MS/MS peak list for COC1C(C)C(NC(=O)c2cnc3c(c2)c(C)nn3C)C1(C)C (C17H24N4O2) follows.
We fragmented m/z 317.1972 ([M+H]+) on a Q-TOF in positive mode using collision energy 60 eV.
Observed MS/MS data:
Mass	rel. int. (%)	ion
78.035	11	C5H4N+
105.045	7
107.061	10
119.061	10
146.072	100	C8H8N3+
147.079	74
164.083	11
174.069	26	C9H8N3O+
176.083	14	C9H10N3O+
191.094	13	C9H11N4O+
202.086	7
215.094	7	C11H11N4O+
CCS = 184.8
